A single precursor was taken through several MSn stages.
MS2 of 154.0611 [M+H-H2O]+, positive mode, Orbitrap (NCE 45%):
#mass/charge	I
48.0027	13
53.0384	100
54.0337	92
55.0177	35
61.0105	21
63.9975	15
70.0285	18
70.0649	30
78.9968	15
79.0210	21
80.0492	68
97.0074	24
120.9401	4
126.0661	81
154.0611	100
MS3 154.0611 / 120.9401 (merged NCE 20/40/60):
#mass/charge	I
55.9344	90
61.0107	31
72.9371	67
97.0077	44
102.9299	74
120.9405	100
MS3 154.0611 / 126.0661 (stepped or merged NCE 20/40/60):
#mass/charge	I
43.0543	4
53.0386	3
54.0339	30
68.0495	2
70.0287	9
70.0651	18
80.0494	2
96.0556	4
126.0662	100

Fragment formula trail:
C6H8N3O2+, minus CO gives C5H8N3O+
{"formula": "C6H9N3O3", "smiles": "[N-]=[N+]=CC(=O)CCC(N)C(=O)O", "name": "(2S)-2-amino-6-diazo-5-oxohexanoic acid"}
